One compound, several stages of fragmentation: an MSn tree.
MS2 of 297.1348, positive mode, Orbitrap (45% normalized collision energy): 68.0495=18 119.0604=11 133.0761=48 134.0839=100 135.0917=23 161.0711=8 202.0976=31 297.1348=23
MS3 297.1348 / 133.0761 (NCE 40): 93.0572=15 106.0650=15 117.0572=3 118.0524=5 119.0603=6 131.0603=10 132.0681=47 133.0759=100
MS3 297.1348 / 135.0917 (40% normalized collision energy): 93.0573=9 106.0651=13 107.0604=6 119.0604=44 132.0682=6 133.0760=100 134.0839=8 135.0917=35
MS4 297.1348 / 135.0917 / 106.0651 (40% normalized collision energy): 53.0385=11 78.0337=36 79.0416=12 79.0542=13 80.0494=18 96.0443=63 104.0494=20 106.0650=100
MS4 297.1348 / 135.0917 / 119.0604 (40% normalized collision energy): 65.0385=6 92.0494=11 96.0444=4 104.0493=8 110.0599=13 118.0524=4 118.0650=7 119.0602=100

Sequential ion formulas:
C16H17N4O2+, minus C8H8N2O2 gives C8H9N2+
C16H17N4O2+, minus C8H6N2O2 gives C8H11N2+, minus CH3N gives C7H8N+
C16H17N4O2+, minus C8H6N2O2 gives C8H11N2+, minus CH4 gives C7H7N2+
{"adduct": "[M+H]+", "formula": "C16H16N4O2", "smiles": "O=C(c1cc(=O)[nH]c(C2CC2)n1)N1CCCc2ncccc21"}
